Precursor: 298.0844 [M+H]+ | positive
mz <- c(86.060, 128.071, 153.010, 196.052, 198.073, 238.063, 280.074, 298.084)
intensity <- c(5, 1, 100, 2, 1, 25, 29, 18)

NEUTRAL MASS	297.0768
CANDIDATE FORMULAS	C14H16ClNO4 (+1.1 ppm), C13H16NO5P (+1.7 ppm), C11H18F2NO2PS (+2.5 ppm), C11H17ClFNO5 (-2.7 ppm), C9H17Cl2N5O2 (+4.0 ppm); 23 CHNOPSFCl formulas within 5 ppm
FORMULA	C14H16ClNO4
NEUTRAL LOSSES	H2O (water) to 280.074; C2H4O2 (acetic acid) to 238.063
GROUPS	carboxylic acid; amide; benzene ring; morpholine; aryl chloride
SMILES	Cc1cccc(C(=O)N2CCOCC2CC(=O)O)c1Cl
NAME	2-[4-(2-chloro-3-methylbenzoyl)morpholin-3-yl]acetic acid
INSTRUMENT	Orbitrap ID-X
COLLISION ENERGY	15% (normalized)
